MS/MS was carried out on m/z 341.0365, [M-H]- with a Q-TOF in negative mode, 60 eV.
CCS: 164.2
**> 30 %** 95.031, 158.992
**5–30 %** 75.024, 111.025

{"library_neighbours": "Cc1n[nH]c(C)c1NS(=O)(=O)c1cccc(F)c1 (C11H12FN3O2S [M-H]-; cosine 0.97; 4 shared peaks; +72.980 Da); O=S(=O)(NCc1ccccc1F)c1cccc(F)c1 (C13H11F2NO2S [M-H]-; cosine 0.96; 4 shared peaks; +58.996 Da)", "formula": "C12H11FN4O5S", "precursor_ion": "C12H10FN4O5S-", "fragments": "158.992 C6H4FO2S-, 111.025 C6H4FO-, 95.031 C6H4F-, 75.024 C6H3-", "smiles": "NC(=O)Cn1cc(NS(=O)(=O)c2cc(F)cc(C(=O)O)c2)cn1", "name": "3-{[1-(carbamoylmethyl)-1H-pyrazol-4-yl]sulfamoyl}-5-fluorobenzoic acid"}
